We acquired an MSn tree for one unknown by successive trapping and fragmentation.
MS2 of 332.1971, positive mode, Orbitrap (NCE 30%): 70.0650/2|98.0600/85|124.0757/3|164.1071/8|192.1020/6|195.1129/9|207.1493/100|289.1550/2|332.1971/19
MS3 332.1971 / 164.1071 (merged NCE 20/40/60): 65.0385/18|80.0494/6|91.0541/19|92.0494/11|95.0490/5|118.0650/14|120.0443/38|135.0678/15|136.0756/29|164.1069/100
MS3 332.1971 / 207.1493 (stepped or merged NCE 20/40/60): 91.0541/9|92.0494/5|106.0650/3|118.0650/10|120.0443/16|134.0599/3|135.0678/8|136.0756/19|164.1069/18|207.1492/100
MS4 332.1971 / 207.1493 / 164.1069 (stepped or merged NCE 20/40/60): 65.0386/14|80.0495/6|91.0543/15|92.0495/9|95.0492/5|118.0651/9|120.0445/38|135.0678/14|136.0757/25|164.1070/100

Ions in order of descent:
C18H26N3O3+, minus C8H12N2O2 gives C10H14NO+
C18H26N3O3+, minus C6H7NO2 gives C12H19N2O+, minus C2H5N gives C10H14NO+
1. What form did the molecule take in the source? [M+H]+
2. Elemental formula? C18H25N3O3
3. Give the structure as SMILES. CCOc1ccccc1N1CCN(C(=O)C2CCCC(=O)N2)CC1
